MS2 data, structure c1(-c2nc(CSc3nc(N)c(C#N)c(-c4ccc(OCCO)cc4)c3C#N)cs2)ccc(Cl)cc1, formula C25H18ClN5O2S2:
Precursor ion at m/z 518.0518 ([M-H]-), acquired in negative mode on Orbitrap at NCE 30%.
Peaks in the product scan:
small (0-5%): 57.9754, 227.0823, 348.0669, 381.0470, 464.0274, 473.0160
medium (5-30%): 234.0539, 252.0770, 310.0518, 439.0283, 446.0051, 458.0590, 485.0701
large (30-100%): 279.0877, 311.0597, 484.0622, 491.0387, 518.0498
